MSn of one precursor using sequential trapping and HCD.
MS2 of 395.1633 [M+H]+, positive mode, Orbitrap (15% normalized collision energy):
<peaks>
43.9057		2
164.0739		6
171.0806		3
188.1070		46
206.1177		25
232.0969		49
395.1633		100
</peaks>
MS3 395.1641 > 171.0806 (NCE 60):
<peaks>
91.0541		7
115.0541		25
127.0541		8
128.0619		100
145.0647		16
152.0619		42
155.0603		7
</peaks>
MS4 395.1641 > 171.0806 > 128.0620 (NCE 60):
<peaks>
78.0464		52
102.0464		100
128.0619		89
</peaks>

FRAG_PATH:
C19H27N2O5S+ -(C7H16N2O4S)-> C12H11O+ -(C2H3O)-> C10H8+
- Formula: C19H26N2O5S
- Annotation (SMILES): O=C(O)c1ccccc1C1CCN(C(=O)NCC2CCCCS2(=O)=O)CC1
